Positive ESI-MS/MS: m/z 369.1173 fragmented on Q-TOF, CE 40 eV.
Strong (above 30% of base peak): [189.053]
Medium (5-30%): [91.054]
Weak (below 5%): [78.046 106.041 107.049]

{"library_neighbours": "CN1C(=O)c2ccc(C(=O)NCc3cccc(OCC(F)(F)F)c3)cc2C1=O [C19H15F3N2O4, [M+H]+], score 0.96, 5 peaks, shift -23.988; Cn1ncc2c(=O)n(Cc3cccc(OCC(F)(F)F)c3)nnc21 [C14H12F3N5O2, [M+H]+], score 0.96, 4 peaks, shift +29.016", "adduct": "[M+H]+", "candidate_formulas": "C16H15F3N4O3 (+1.1 ppm), C17H22FN2O2PS (-6.4 ppm), C13H24N2O6S2 (+6.6 ppm); 127 CHNOPSFCl formulas within 10 ppm", "formula": "C16H15F3N4O3", "smiles": "Cn1c(=O)c2c(ncn2Cc2cccc(OCC(F)(F)F)c2)n(C)c1=O"}
